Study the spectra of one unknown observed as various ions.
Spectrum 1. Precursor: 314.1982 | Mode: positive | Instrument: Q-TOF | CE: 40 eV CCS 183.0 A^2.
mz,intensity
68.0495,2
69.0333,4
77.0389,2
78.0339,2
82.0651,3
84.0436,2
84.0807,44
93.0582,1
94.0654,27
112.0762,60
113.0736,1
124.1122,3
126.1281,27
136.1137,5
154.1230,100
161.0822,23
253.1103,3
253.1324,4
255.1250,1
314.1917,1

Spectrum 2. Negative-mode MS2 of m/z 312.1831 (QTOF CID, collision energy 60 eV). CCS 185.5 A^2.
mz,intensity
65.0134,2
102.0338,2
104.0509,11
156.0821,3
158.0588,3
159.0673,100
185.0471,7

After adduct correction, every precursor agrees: 313.1909 from 314.1982 as [M+H]+; 313.1904 from 312.1831 as [M-H]-.
Formula: C17H23N5O
Fragments: from the [M-H]- precursor, 185.0471 C9H5N4O-, 159.0673 C8H7N4-
Smiles: CC(C)N1CCC(C(=O)Nc2cc(-c3ccncc3)n[nH]2)CC1
